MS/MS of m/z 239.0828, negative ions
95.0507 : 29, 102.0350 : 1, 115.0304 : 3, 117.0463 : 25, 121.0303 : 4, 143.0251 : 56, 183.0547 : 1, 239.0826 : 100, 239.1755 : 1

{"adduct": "[M-H]-", "candidate_formulas": "C14H12N2O2 (+0.8 ppm), C6H16N4O4S (+3.5 ppm), C7H9FN8O (+7.3 ppm), C8H17ClN2O4 (+10.0 ppm); 17 CHNOPSFCl formulas within 10 ppm", "formula": "C14H12N2O2", "groups": "amide, nitrile, benzene ring, furan", "smiles": "CCc1ccc(C(=O)Nc2ccc(C#N)cc2)o1", "instrument": "Bruker timsTOF Pro 2", "collision_energy": "stepped 20/40/60 eV", "ccs": "158.8"}
